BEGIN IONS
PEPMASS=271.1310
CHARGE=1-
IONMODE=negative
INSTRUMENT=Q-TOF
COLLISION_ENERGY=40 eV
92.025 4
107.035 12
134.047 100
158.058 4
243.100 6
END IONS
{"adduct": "[M-H]-", "formula": "C13H16N6O", "smiles": "O=C1CCC(Nc2nccn3cnnc23)C2(CCC2)N1", "name": "9-({[1,2,4]triazolo[4,3-a]pyrazin-8-yl}amino)-5-azaspiro[3.5]nonan-6-one"}
